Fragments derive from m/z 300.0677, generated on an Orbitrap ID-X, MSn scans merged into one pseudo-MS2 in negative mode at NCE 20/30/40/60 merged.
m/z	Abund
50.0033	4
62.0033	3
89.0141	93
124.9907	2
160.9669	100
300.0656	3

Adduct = [M-H]-
Formula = C13H17Cl2N3O
Smiles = c1c(NC(=O)NC2CCCCCC2)cc(Cl)nc1Cl
